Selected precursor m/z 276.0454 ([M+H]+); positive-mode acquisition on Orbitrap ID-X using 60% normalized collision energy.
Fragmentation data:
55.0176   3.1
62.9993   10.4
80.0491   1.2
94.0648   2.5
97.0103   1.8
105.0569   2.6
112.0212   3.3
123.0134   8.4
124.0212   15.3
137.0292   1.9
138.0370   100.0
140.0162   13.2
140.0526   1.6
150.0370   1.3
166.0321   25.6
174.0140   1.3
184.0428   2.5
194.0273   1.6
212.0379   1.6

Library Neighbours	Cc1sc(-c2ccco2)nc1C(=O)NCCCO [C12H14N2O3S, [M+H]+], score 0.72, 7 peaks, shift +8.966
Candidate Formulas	C17H6FNO2 (-0.5 ppm), C11H14ClNO3S (-0.6 ppm), C9H8ClF2N5O (-1.5 ppm), C10H6FN7S (-3.0 ppm), C11H12Cl2FN3 (-4.0 ppm); 23 CHNOPSFCl formulas within 5 ppm
Formula	C11H14ClNO3S
Smiles	CCOC(=O)C(=C(O)C(C)Cl)c1nc(C)cs1
